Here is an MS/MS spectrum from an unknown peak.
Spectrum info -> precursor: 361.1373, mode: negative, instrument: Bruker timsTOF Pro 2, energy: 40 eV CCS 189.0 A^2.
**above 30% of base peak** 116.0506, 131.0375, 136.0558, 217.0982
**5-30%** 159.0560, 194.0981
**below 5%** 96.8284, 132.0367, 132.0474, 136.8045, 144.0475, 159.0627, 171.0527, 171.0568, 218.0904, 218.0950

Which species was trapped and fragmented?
[M-H]-
MONOISOTOPIC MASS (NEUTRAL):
362.1442
Report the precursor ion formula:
C19H19F2N2O3-
Elemental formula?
C19H20F2N2O3
2D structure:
Fc1ccccc1C(C(=O)NCc1ccc(O)c(F)c1)N1CCOCC1
Name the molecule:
N-[(3-fluoro-4-hydroxyphenyl)methyl]-2-(2-fluorophenyl)-2-(morpholin-4-yl)acetamide
